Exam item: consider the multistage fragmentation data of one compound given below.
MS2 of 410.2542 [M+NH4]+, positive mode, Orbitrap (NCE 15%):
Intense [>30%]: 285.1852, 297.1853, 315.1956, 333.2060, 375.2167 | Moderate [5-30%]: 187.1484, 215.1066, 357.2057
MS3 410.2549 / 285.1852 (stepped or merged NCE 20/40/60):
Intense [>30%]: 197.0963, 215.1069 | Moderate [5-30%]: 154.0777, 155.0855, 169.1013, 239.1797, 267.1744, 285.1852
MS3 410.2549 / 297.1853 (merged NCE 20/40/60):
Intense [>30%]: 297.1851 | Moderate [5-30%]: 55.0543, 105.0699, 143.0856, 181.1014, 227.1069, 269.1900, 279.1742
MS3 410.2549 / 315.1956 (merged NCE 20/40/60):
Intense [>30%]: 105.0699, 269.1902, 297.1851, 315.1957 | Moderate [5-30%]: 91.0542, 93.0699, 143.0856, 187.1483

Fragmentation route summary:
C22H36NO6+, minus C3H11NO4 gives C19H25O2+
C22H36NO6+, minus C2H11NO4 gives C20H25O2+
C22H36NO6+, minus C2H9NO3 gives C20H27O3+
formula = C22H32O6
class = Lipids and lipid-like molecules > Prenol lipids > Diterpenoids
np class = Terpenoids > Diterpenoids
smiles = C1CCC(C)(C)C2C(O)C=C(C=O)C(CCC(=CC(=O)O)COC(C)=O)C12C
